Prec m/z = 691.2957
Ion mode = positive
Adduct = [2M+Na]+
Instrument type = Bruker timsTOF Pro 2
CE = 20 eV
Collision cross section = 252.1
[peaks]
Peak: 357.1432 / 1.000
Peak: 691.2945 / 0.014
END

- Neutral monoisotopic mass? 334.1529
- Provide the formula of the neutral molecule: C17H22N2O5
- Ion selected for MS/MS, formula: C34H44N4NaO10+
